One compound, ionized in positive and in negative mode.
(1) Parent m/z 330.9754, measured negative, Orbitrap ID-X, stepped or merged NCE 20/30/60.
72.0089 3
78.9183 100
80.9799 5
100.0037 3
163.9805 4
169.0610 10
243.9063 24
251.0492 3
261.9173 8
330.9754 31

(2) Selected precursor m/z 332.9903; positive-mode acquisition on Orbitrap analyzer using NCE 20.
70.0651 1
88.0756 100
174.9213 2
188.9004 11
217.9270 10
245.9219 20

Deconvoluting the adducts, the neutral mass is 331.9827 from 330.9754 as [M-H]-, 331.9830 from 332.9903 as [M+H]+.
1. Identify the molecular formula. C11H13BrN2O3S
2. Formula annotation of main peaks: from the [M-H]- precursor, 243.9063 C7H3BrNO2S-; 169.0610 C7H9N2O3-; 163.9805 C7H2NO2S-; 80.9799 C4HS-; 78.9183 Br-
3. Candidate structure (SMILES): O=C(NCC(=O)N1CCOCC1)c1csc(Br)c1
